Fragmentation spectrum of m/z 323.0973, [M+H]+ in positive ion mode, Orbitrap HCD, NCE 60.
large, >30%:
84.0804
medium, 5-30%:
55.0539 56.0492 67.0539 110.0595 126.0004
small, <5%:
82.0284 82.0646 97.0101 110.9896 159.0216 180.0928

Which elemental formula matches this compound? C14H15FN4O2S. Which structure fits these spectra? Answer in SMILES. O=C(Nc1cccs1)N1CCCC(Oc2ncc(F)cn2)C1.
